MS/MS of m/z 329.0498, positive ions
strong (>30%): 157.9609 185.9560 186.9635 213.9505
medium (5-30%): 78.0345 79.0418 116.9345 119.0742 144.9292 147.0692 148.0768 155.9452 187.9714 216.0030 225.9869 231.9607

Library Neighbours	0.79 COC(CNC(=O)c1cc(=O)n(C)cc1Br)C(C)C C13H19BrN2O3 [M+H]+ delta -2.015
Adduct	[M+H]+
Formula	C13H17BrN2O3
Fragments	213.9505 C7H5BrNO2+; 185.9560 C6H5BrNO+; 157.9609 C5H5BrN+
Smiles	CC(O)CN(C(=O)c1cc(=O)n(C)cc1Br)C1CC1
Instrument	Bruker timsTOF Pro 2
Collision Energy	40 eV
Ccs	165.1
